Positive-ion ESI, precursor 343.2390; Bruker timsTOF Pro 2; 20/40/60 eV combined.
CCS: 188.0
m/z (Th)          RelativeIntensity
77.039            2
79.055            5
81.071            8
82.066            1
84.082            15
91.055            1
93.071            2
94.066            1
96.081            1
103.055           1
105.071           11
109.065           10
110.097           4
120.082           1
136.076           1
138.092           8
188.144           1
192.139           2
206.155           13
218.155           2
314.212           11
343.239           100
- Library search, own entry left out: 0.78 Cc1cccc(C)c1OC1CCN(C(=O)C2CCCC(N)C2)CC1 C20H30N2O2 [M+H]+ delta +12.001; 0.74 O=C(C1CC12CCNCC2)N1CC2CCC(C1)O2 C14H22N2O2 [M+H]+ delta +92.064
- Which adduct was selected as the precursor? [M+H]+
- How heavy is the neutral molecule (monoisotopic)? 342.2307
- Determine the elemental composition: C21H30N2O2
- Major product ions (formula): 314.212 C20H28NO2+; 206.155 C13H20NO+; 109.065 C7H9O+; 105.071 C8H9+; 84.082 C5H10N+
- What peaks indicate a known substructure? 84.082 = tetrahydropyridinium (piperidine type); 77.039 = phenyl
- So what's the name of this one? 1-[4-(2-phenylethoxy)piperidine-1-carbonyl]-6-azaspiro[2.5]octane
- Structural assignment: O=C(C1CC12CCNCC2)N1CCC(OCCc2ccccc2)CC1
